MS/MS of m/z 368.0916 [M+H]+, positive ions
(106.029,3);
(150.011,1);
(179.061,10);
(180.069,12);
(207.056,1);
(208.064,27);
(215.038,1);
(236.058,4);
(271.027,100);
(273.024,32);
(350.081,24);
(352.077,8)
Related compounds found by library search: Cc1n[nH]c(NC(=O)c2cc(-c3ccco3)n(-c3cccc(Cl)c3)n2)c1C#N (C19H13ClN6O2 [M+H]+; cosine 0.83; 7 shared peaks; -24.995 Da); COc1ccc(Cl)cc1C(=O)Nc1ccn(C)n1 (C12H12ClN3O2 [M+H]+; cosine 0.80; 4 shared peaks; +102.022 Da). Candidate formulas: C13H11F2N7O4 (+0.7 ppm), C18H14ClN5O2 (+2.0 ppm), C10H18ClN7O4S (+3.7 ppm), C12H14F4N5O2P (+6.0 ppm), C10H23FNO8PS (-6.2 ppm); 130 CHNOPSFCl formulas within 10 ppm. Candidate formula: C18H14ClN5O2. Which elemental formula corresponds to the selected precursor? C18H15ClN5O2+. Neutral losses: H2O (water) to 350.081. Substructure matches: amide; benzene ring; furan; pyrazole; aryl chloride. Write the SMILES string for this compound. Cn1ccc(NC(=O)c2cc(-c3ccco3)n(-c3ccc(Cl)cc3)n2)n1. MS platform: Bruker timsTOF Pro 2. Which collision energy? 40 eV. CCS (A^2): 192.2.
